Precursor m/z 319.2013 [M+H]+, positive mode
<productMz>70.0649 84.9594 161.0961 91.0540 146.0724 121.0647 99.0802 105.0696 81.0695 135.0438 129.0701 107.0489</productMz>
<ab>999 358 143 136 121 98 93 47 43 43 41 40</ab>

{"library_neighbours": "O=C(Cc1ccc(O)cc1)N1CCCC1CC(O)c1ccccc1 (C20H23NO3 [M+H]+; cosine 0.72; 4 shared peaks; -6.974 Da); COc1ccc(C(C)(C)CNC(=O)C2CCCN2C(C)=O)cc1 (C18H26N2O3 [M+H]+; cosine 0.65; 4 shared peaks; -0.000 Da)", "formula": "C18H26N2O3", "groups": "methoxy, urea, benzene ring, pyrrolidine", "smiles": "COc1ccc(C2CCCN2C(=O)NCC2CCOCC2)cc1", "instrument": "Orbitrap ID-X", "collision_energy": "NCE 60"}
